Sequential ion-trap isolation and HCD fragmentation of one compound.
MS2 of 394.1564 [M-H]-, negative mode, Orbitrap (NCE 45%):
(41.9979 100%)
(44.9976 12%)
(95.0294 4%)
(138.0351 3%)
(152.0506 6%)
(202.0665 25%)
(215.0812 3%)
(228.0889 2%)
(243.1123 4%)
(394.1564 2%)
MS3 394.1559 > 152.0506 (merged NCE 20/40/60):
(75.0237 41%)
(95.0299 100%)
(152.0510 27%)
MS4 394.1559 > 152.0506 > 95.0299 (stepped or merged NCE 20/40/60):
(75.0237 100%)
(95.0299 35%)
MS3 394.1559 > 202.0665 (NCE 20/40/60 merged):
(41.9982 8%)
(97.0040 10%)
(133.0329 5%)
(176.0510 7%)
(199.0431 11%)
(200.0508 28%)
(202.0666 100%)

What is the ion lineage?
C22H21FN3O3- -(C11H15FN2O3)-> C11H6N-
Give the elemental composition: C22H22FN3O3
Identify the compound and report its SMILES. Cc1ccc(CN2C(=O)NC3(CCCN(C(=O)c4cccc(F)c4)C3)C2=O)cc1
